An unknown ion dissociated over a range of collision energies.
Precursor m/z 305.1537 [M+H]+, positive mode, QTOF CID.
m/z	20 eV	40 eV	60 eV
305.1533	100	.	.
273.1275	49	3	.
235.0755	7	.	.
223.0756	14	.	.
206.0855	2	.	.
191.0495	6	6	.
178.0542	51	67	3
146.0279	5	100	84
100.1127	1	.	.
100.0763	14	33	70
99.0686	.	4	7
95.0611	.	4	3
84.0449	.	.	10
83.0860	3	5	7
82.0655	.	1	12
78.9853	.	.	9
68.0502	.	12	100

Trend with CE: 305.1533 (C13H25N2O4S+) dominant early, 68.0502 (C4H6N+) dominant late.
{"fragments": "273.1275 C12H21N2O3S+, 223.0756 C7H15N2O4S+, 178.0542 C6H12NO3S+, 146.0279 C5H8NO2S+, 100.0763 C5H10NO+, 82.0655 C5H8N+, 68.0502 C4H6N+", "formula": "C13H24N2O4S", "smiles": "COC1CC(C(=O)N2CCCC2(C)C)N(S(C)(=O)=O)C1"}
